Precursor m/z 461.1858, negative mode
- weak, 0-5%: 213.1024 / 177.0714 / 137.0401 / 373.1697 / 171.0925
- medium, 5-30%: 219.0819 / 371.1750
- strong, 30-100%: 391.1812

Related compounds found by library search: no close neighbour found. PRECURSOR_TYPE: [M-H]-. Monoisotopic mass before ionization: 462.1930. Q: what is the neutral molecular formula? C25H26F4N2O2. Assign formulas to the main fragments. 391.1812 C22H23F4N2-. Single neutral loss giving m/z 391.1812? C3H2O2. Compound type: Quinolines and derivatives / Aminoquinolines and derivatives. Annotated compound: Mapracorat. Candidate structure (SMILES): Cc1ccc2c(NCC(O)(CC(C)(C)c3cc(F)cc4c3OCC4)C(F)(F)F)cccc2n1. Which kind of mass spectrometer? Orbitrap ID-X. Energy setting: 20% (normalized).
